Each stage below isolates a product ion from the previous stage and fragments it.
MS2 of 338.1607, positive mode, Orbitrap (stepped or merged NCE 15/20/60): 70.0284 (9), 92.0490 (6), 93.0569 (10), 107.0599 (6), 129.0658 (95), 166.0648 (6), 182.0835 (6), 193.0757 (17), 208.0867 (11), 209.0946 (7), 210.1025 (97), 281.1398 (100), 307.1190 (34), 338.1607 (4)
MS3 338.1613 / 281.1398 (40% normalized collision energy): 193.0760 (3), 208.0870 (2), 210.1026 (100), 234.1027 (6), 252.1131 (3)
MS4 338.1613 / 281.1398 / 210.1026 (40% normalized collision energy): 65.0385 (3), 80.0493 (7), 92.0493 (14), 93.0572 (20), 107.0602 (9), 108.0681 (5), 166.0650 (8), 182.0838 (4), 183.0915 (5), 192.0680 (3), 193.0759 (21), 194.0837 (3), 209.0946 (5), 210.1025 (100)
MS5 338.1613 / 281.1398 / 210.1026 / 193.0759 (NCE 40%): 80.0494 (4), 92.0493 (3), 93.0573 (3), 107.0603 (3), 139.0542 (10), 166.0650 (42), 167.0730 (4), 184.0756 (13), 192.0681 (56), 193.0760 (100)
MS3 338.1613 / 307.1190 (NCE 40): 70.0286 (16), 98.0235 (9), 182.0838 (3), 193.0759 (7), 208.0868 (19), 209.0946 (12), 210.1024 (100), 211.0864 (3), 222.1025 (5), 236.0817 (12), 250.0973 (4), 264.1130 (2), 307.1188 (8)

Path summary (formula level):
C18H20N5O2+, minus C2H3NO gives C16H17N4O+, minus C3H5NO gives C13H12N3+, minus H3N gives C13H9N2+
C18H20N5O2+, minus CH5N gives C17H15N4O2+
Q: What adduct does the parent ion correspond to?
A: [M+H]+
Q: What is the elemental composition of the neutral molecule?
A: C18H19N5O2
Q: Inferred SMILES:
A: CNC(=O)NCCC(=O)Nc1ccc(-n2ncc3ccccc32)cc1
